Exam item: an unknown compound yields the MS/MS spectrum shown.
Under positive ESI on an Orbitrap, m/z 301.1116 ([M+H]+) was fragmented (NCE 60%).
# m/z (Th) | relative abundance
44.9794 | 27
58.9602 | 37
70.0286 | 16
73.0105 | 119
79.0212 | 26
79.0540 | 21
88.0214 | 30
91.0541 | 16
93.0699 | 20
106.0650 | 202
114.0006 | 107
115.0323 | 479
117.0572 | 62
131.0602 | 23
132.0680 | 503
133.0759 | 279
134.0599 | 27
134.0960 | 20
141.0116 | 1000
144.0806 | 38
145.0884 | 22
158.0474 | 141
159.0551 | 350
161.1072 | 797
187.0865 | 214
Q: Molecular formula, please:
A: C15H16N4OS
Q: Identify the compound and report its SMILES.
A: CCn1cc(NC(=O)Nc2nc(C)cs2)c2ccccc21
